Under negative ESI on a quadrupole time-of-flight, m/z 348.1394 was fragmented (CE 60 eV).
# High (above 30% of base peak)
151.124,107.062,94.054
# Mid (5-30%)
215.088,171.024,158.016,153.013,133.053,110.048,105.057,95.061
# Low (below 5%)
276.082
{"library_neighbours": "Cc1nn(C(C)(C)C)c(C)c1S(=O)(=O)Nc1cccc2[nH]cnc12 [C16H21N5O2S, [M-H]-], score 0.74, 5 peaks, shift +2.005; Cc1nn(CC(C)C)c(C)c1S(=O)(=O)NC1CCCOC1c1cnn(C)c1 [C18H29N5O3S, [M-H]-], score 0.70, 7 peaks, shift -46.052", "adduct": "[M-H]-", "formula": "C17H23N3O3S", "smiles": "Cc1nn(CC(C)C)c(C)c1S(=O)(=O)Nc1ccc2c(c1)COC2"}
